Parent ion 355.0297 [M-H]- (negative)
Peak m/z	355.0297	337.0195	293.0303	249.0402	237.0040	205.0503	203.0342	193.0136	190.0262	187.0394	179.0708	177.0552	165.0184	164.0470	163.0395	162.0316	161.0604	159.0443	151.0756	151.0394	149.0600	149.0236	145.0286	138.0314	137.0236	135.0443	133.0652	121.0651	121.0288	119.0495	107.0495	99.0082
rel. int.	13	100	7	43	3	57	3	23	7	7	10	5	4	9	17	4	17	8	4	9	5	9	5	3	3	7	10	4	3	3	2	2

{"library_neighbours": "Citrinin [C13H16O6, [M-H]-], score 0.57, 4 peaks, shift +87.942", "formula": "C14H12O11", "fragments": "337.0195 C14H9O10-, 249.0402 C12H9O6-, 193.0136 C9H5O5-, 163.0395 C9H7O3-, 149.0236 C8H5O3-", "neutral_losses": "H2O (water) to 337.0195", "rdbe": "9", "name": "(2R)-2-[(3S)-3-carboxy-5,6,7-trihydroxy-1-oxo-3,4-dihydro-1H-2-benzopyran-4-yl]butanedioic acid", "smiles": "C(=O)(O)C(CC(=O)O)C1c2c(cc(O)c(O)c2O)C(=O)OC1C(=O)O", "main_family": "Phyllanthaceae", "instrument": "Orbitrap ID-X", "collision_energy": "NCE 20/30/60 merged"}
